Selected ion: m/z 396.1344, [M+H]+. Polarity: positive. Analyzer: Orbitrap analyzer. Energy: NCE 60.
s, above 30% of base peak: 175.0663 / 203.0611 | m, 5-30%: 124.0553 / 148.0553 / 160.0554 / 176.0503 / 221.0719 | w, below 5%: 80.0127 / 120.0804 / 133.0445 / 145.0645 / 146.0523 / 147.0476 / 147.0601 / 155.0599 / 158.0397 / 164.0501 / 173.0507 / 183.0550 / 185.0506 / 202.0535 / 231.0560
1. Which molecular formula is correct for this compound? C21H18FN3O4
2. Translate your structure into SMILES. O=C(Cn1nc(-c2ccccc2F)ccc1=O)NC(Cc1ccccc1)C(=O)O
